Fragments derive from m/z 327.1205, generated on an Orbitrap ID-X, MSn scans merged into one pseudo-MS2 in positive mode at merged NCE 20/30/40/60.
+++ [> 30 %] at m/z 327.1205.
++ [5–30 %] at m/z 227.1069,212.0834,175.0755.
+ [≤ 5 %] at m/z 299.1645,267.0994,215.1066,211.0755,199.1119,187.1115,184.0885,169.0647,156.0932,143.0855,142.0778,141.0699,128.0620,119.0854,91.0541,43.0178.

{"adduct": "[M+Na]+", "candidate_formulas": "C17H20O5 (+0.7 ppm), C10H20N6O3S (-1.6 ppm), C8H14F2N10O (-2.4 ppm), C12H20F4O4 (+5.0 ppm); 19 CHNOPSFCl formulas within 5 ppm", "formula": "C17H20O5", "groups": "ester; ketone; furan; epoxide", "name": "1,10-Epoxydecompositin", "smiles": "CC(=O)OC1c2c(C)coc2C(=O)C23OC2CCC(C)C13C", "reported_from": "Senecio lopezii, Kleinia grandiflora, Euryops linifolius"}
